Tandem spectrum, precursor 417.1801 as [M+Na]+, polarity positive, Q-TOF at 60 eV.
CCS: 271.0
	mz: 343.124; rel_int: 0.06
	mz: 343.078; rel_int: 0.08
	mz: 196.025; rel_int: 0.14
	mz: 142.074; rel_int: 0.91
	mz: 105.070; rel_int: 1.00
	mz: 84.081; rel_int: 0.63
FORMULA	C20H30N2O4S
PRECURSOR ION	C20H30N2NaO4S+
SMILES	COCc1cccc(CC(=O)N2CCCC(S(=O)(=O)NC3CCCC3)C2)c1
